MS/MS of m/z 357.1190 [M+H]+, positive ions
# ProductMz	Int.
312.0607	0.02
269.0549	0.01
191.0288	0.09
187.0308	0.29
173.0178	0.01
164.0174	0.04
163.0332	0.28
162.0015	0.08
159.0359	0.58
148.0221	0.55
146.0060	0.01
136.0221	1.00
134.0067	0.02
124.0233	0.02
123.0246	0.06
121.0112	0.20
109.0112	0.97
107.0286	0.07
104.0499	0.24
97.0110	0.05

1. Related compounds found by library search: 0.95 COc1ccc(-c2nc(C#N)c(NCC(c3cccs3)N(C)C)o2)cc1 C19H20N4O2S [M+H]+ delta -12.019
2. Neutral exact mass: 356.1107
3. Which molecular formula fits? C18H17FN4OS
4. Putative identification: 5-{[2-(dimethylamino)-2-(thiophen-2-yl)ethyl]amino}-2-(2-fluorophenyl)-1,3-oxazole-4-carbonitrile
5. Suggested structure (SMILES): n1c(-c2ccccc2F)oc(NCC(c2cccs2)N(C)C)c1C#N
6. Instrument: Bruker timsTOF Pro 2
7. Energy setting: 40 eV
8. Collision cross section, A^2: 185.4
